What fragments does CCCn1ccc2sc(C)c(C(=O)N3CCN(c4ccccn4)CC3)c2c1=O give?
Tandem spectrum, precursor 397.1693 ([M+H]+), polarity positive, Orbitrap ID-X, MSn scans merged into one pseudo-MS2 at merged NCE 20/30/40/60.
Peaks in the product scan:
5 to 30%: 65.0385	79.0177 [C5H3O+]	92.0494 [C6H6N+]	109.0105	110.0058	136.0215 [C7H6NS+]	210.0219	252.0688	397.1694 [C21H25N4O2S+]
over 30%: 164.0164 [C8H6NOS+]	192.0112 [C9H6NO2S+]	234.0583 [C12H12NO2S+]
